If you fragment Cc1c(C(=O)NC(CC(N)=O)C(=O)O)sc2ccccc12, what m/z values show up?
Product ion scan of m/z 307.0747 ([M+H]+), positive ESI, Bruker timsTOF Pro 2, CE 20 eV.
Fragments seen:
strong (>30%): 175.0217 [C10H7OS+]
medium (5-30%): 177.0170 290.0479 [C14H12NO4S+]
weak (<5%): 87.0557 [C3H7N2O+]
